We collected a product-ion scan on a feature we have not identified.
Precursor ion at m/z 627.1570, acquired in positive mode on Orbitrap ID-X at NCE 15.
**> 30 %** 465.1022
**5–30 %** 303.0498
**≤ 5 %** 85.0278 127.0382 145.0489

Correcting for [M+H]+, the parent compound comes out at 627.1570 - 1.0073 = 626.1497 Da.
Candidates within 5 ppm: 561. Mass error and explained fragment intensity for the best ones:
C19H28FN8O13P 0.0 ppm, 100%
C24H22F4N8O8 +0.1 ppm, 100%
C28H26N4O13 +0.1 ppm, 100%
C27H30O17 +2.3 ppm, 100%
Equal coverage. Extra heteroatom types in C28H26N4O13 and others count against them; C27H30O17 stands (+2.3 ppm, RDBE 13).
Observed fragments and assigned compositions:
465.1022 C21H21O12+, loss of an anhydrohexose (C6H10O5)
303.0498 C15H11O7+, loss of C12H20O10
145.0489 C6H9O4+, loss of C21H22O13
Likely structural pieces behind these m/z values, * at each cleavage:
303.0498 *Oc1c(-c2ccc(O)cc2)oc2c(O*)c(O)cc(O)c2c1=O
The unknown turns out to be Linocinamarin; its formula is C27H30O17 and its SMILES is O1C(CO)C(O)C(O)C(O)C1Oc1c(O)cc(O)c2c(=O)c(OC3OC(CO)C(O)C(O)C3O)c(-c3ccc(O)cc3)oc12.
Which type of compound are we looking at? Phenylpropanoids and polyketides > Flavonoids
Which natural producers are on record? Rhodiola rosea
